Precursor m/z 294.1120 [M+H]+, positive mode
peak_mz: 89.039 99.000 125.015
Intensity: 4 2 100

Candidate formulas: C10H19N3O5S (+0.6 ppm), C13H16ClN5O (+1.3 ppm), C16H14F3NO (+6.7 ppm); 33 CHNOPSFCl formulas within 10 ppm
So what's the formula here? C13H16ClN5O
Fragment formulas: 125.015 C7H6Cl+, 89.039 C7H5+
Resolved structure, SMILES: Clc1ccc(Cn2nnnc2N2CCCOCC2)cc1
Record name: 4-{1-[(4-chlorophenyl)methyl]-1H-1,2,3,4-tetrazol-5-yl}-1,4-oxazepane
Instrument: Bruker timsTOF Pro 2
Which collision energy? 40 eV
CCS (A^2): 164.9
